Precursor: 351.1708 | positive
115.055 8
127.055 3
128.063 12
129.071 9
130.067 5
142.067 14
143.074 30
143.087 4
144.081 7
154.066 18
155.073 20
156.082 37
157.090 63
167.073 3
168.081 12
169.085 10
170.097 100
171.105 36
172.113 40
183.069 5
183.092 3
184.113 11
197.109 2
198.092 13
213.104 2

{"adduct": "[M+H]+", "candidate_formulas": "C21H22N2O3 (+1.4 ppm), C18H26ClF3O (+3.1 ppm), C20H27ClO3 (-3.9 ppm); 56 CHNOPSFCl formulas within 10 ppm", "formula": "C21H22N2O3", "smiles": "CCc1nc2ccccc2c(C(=O)N2CCOC(c3ccco3)C2)c1C", "instrument": "Bruker timsTOF Pro 2", "collision_energy": "60 eV", "ccs": "183.7"}
